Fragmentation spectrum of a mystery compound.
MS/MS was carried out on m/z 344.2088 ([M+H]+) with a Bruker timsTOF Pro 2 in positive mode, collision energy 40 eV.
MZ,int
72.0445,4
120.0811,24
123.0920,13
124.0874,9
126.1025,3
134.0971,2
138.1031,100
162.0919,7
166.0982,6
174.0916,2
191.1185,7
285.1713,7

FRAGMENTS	138.1031 C7H12N3+, 124.0874 C6H10N3+, 120.0811 C8H10N+
FORMULA	C18H25N5O2
RDBE	9
GROUPS	amide; aniline nitrogen; benzene ring; pyrazole
SMILES	C(C(=O)Nc1c(C)nn(C)c1C)N(CCC(N)=O)c1cccc(C)c1
